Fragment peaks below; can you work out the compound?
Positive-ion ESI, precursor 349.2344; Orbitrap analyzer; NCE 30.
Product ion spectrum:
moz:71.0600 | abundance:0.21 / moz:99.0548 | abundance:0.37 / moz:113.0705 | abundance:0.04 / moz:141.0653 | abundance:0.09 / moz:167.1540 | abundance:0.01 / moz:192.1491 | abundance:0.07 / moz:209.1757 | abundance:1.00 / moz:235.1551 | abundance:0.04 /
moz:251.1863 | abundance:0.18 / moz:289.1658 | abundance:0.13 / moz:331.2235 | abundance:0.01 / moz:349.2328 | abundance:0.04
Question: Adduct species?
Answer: [M+H]+
Question: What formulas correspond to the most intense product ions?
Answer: 289.1658 C15H21N4O2+; 251.1863 C13H23N4O+; 209.1757 C11H21N4+; 192.1491 C11H18N3+; 141.0653 C6H9N2O2+; 113.0705 C5H9N2O+; 99.0548 C4H7N2O+; 71.0600 C3H7N2+
Question: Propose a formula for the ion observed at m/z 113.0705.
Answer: C5H9N2O+
Question: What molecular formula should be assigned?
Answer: C17H28N6O2
Question: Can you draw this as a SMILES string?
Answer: CCCCCn1nc(C)c(C=NNC(=O)CC2NCCNC2=O)c1C
